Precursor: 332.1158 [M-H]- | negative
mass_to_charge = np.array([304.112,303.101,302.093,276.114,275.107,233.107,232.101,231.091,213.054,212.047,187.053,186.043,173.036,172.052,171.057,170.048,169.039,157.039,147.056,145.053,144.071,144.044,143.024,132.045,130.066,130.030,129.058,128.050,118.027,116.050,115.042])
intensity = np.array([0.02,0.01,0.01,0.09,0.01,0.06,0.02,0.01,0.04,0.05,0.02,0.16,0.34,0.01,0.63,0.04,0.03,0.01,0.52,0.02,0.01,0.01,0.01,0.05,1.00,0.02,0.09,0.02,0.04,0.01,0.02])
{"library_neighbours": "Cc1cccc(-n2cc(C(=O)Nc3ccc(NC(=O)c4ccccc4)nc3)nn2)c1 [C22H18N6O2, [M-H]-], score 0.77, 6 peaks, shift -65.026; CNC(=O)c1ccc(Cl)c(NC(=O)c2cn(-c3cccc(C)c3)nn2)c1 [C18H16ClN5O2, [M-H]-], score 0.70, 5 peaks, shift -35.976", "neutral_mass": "333.1226", "candidate_formulas": "C18H15N5O2 (+1.5 ppm), C15H16FN5O3 (-1.9 ppm), C11H20N5O5P (+8.6 ppm); 56 CHNOPSFCl formulas within 10 ppm", "formula": "C18H15N5O2", "precursor_ion": "C18H14N5O2-", "fragments": "276.114 C17H14N3O-; 213.054 C11H7N3O2-; 212.047 C11H6N3O2-; 173.036 C9H5N2O2-; 171.057 C10H7N2O-; 169.039 C10H5N2O-; 147.056 C8H7N2O-; 132.045 C8H6NO-", "groups": "amide; lactam; benzene ring", "smiles": "Cc1cccc(-n2cc(C(=O)Nc3ccc4c(c3)C(=O)NC4)nn2)c1", "instrument": "Bruker timsTOF Pro 2", "collision_energy": "40 eV", "ccs": "191.2"}
